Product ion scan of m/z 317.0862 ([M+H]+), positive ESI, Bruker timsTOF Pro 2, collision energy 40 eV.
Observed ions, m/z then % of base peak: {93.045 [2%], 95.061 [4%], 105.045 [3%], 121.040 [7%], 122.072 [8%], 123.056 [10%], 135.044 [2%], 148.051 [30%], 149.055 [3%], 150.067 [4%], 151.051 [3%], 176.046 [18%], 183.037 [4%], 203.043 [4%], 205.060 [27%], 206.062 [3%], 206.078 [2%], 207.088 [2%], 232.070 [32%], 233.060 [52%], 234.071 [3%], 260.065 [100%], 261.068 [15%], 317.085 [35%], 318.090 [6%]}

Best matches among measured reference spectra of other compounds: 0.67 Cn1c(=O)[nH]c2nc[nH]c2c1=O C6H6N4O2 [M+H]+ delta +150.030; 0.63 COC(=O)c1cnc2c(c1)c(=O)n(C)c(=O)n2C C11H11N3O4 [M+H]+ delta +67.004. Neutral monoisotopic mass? 316.0783. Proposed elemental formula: C12H11F3N4O3. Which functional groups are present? amide, pyridine, pyrimidine, trifluoromethyl. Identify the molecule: N-{1,3-dimethyl-2,4-dioxo-1H,2H,3H,4H-pyrido[2,3-d]pyrimidin-6-yl}-3,3,3-trifluoropropanamide. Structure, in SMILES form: Cn1c(=O)c2cc(NC(=O)CC(F)(F)F)cnc2n(C)c1=O.
